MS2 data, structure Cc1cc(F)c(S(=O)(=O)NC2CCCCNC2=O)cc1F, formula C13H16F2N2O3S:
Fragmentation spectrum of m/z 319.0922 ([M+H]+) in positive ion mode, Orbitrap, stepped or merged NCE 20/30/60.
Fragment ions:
major [> 30 %]: 84.081
moderate [5–30 %]: 56.049	111.092	127.035	175.003	191.049	274.071	301.082	319.093
minor [≤ 5 %]: 55.054	82.065	115.035	143.030	155.041	162.974	180.984	190.997	291.098
